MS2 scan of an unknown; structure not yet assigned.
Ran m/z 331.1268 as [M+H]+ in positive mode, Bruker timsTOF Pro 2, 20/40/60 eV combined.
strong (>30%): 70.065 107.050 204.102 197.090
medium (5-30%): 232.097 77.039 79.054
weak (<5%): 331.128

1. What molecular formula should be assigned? C15H17F3N2O3
2. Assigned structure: O=C(NCC(F)(F)F)C1CCCN1C(=O)Cc1ccccc1O
